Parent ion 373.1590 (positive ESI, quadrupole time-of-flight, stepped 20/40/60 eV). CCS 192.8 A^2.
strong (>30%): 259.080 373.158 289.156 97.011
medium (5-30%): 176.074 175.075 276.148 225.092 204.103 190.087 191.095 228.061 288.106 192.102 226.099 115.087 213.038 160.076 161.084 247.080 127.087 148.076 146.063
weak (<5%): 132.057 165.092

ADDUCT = [M+H]+
NEUTRAL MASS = 372.1508
FORMULA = C20H24N2O3S
RDBE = 10
GROUPS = amide; methoxy; tertiary amine; benzene ring; thiophene
SMILES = c1(C2c3cc(OC)c(OC)cc3CCN2CC(=O)NCC=C)cccs1
